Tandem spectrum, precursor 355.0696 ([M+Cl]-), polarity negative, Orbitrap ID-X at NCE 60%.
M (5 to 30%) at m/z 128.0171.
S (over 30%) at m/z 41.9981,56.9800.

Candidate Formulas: C13H18F2N2O3S (-1.3 ppm), C21H14F2O (-3.4 ppm), C11H13ClN10 (-3.5 ppm); 33 CHNOPSFCl formulas within 5 ppm
Formula: C13H18F2N2O3S
Fragments: 128.0171 C5H6NOS-, 41.9981 CNO-
Smiles: COCc1ncc(C(=O)NCC2(O)CCC(F)(F)CC2)s1
